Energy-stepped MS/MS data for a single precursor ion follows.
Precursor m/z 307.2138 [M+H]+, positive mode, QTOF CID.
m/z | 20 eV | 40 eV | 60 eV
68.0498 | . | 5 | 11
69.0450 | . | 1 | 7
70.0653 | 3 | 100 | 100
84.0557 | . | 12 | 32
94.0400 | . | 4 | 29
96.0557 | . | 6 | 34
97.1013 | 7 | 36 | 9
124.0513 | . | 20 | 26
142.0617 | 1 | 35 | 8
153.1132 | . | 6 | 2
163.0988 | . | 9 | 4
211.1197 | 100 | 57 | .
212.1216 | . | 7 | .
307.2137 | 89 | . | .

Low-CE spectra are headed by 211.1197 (C9H15N4O2+); high-CE spectra are headed by 70.0653 (C4H8N+).
1. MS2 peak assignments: 211.1197 C9H15N4O2+, 142.0617 C5H8N3O2+, 124.0513 C5H6N3O+, 97.1013 C7H13+, 96.0557 C4H6N3+, 94.0400 C4H4N3+, 84.0557 C3H6N3+, 70.0653 C4H8N+
2. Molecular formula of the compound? C16H26N4O2
3. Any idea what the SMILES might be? CC1CCCCC1OCC(=O)Nc1ccn(C2CCNC2)n1
